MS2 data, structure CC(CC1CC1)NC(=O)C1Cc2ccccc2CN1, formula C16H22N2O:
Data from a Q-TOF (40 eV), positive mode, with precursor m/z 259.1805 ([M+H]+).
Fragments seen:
S, above 30% of base peak: 130.065 [C9H8N+], 132.081 [C9H10N+]
M, 5-30%: 105.070 [C8H9+], 115.055 [C9H7+], 117.058 [C8H7N+]
